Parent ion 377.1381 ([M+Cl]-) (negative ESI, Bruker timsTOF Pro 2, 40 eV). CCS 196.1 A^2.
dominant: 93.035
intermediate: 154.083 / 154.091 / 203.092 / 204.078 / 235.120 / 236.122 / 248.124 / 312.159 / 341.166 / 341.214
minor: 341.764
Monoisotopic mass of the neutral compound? 342.1692. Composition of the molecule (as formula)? C18H22N4O3. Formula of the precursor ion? C18H22ClN4O3-. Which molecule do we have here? N-{[3-(phenoxymethyl)-1H-1,2,4-triazol-5-yl]methyl}-6-oxaspiro[2.5]octane-1-carboxamide. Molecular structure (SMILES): O=C(NCc1nc(COc2ccccc2)n[nH]1)C1CC12CCOCC2.
